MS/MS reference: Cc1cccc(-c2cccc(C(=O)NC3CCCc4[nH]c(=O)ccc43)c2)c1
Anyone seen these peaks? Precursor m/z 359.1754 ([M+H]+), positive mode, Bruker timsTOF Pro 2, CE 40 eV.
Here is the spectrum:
# above 30% of base peak
148.0763
# 5-30%
103.0544, 130.0656, 131.0495, 169.1017
# below 5%
120.0809, 195.0805, 212.1081
CCS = 202.7
